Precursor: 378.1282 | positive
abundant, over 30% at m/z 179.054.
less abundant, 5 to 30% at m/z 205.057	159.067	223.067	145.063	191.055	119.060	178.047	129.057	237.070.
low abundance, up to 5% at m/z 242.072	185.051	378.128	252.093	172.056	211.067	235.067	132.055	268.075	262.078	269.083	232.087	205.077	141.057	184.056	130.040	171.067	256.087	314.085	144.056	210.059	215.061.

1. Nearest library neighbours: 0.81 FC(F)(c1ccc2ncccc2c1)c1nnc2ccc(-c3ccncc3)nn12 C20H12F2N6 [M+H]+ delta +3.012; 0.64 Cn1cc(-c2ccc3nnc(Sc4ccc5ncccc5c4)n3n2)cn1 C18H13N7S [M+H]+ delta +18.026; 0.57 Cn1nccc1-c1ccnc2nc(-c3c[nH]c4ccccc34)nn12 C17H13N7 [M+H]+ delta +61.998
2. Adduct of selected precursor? [M+H]+
3. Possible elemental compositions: C10H22ClF2N7O2S (-0.8 ppm), C15H24ClF4NOS (+1.6 ppm), C26H16FNO (-1.8 ppm), C19H13F2N7 (+2.3 ppm); 57 CHNOPSFCl formulas within 5 ppm
4. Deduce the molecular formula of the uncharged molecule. C19H13F2N7
5. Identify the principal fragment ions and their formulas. 179.054 C10H7F2N+; 178.047 C10H6F2N+
6. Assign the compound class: Organoheterocyclic compounds / Quinolines and derivatives
7. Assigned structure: Cn1cc(-c2ccc3nnc(C(F)(F)c4ccc5ncccc5c4)n3n2)cn1
8. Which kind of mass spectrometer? Orbitrap ID-X
9. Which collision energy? NCE 60%
